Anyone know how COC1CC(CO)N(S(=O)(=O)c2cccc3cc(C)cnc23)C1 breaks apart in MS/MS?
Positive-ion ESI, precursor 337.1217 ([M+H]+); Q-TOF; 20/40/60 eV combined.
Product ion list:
+++ >30%: m/z 337.1234 [C16H21N2O4S+], 142.0660 [C10H8N+], 115.0547
++ 5-30%: m/z 206.0280 [C10H8NO2S+], 190.0331 [C10H8NOS+]
+ <5%: m/z 174.0383, 319.1123 [C16H19N2O3S+], 287.0858 [C15H15N2O2S+]
Ion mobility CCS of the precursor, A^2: 169.9
